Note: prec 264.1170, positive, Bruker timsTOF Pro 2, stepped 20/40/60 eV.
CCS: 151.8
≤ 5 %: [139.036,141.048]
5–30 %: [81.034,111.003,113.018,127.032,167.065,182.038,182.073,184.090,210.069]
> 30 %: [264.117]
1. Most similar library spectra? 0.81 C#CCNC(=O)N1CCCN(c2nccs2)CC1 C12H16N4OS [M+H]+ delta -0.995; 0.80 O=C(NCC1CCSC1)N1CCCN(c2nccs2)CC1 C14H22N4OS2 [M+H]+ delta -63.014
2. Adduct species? [M+H-CH3OH]+
3. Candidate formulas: C14H21N3O2S (+1.7 ppm), C12H26NO3PS (-3.9 ppm), C11H19F2N3O4 (+5.3 ppm), C16H19F2NO2 (-8.3 ppm); 24 CHNOPSFCl formulas within 10 ppm
4. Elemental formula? C14H21N3O2S
5. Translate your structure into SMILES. COC(C(=O)N1CCCN(c2nccs2)CC1)C1CC1
